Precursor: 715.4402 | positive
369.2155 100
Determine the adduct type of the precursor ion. [2M+Na]+. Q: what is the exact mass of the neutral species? 346.2256. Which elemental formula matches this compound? C20H30N2O3. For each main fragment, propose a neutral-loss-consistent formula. 369.2155 C20H30N2NaO3+. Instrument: Bruker timsTOF Pro 2. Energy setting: 20/40/60 eV combined. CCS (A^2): 260.5.
